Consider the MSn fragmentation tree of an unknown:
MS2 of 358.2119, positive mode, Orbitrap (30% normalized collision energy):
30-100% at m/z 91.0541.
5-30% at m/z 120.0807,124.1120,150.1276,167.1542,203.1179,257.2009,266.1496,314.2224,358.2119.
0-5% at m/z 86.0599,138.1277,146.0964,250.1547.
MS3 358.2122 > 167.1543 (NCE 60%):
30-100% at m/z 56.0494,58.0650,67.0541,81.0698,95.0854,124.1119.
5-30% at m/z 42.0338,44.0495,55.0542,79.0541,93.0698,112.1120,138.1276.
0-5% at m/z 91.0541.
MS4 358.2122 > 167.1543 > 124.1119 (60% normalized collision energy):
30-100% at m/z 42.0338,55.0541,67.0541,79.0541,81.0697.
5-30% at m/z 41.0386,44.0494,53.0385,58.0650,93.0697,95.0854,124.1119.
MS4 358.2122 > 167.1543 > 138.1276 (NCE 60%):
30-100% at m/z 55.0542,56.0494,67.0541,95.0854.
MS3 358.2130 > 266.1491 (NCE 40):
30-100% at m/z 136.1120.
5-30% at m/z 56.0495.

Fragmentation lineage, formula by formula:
C20H28N3O3+ -(C10H9NO3)-> C10H19N2+ -(C2H5N)-> C8H14N+
C20H28N3O3+ -(C10H9NO3)-> C10H19N2+ -(CH3N)-> C9H16N+
C20H28N3O3+ -(C7H8)-> C13H20N3O3+
adduct	[M+H]+
formula	C20H27N3O3
smiles	O=C(NCC(=O)N1CC(N2CC3CCCC3C2)C1)OCc1ccccc1
